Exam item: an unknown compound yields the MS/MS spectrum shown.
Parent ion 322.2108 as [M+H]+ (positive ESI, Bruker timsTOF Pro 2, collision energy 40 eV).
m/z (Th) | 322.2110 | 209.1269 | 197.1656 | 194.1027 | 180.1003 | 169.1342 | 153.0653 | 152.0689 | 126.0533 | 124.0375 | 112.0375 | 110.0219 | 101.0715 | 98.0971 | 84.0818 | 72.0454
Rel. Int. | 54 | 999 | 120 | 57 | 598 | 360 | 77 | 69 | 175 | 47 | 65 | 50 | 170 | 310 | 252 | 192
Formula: C15H26F3N3O
Structure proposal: CC1(C)CN(CC(F)(F)F)CCN1CC(=O)NC1CCCC1
Identity: N-cyclopentyl-2-[2,2-dimethyl-4-(2,2,2-trifluoroethyl)piperazin-1-yl]acetamide
